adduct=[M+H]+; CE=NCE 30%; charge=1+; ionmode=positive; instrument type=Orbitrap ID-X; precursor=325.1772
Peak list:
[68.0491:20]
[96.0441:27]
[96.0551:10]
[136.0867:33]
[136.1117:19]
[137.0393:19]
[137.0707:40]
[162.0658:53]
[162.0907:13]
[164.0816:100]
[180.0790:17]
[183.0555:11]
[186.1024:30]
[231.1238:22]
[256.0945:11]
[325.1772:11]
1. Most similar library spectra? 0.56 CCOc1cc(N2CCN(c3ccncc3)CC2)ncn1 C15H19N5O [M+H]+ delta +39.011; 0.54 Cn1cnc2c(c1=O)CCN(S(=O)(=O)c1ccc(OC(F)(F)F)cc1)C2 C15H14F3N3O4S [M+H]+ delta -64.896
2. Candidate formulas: C17H20N6O (+0.2 ppm), C9H21F5N6O (+0.7 ppm), C14H21FN6O2 (-3.3 ppm), C16H33ClS2 (-4.0 ppm); 20 CHNOPSFCl formulas within 5 ppm
3. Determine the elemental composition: C17H20N6O
4. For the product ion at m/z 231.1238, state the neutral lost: C5H6N2
5. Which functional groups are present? amide; pyrrolidine; pyrazole
6. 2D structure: Cc1c(C(=O)N2CC3C4C=CC(C4)C3C2)nnn1-c1cnn(C)c1
